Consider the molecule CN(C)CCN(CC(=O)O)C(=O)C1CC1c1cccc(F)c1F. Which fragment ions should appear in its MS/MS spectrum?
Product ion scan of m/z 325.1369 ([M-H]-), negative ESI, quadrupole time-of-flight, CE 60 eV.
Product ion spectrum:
strong (>30%): 113.021 [C6H3F2-] 132.039 [C9H5F-]
medium (5-30%): 93.014 [C6H2F-] 112.034 113.040 119.051 175.042 179.031 [C10H5F2O-] 183.014 200.053
weak (<5%): 73.006 111.026 125.042 160.057 188.048
CCS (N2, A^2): 188.9
